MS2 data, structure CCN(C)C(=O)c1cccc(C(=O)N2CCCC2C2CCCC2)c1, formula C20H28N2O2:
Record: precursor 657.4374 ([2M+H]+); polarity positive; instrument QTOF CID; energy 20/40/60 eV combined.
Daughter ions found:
above 30% of base peak: 329.2233
5-30%: 190.0868
CCS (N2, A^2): 256.3
